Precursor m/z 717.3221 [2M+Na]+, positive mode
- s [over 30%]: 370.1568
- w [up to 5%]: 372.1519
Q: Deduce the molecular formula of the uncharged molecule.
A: C18H25N3O2S
Q: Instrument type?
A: Bruker timsTOF Pro 2
Q: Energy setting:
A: 20/40/60 eV combined
Q: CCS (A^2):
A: 282.2
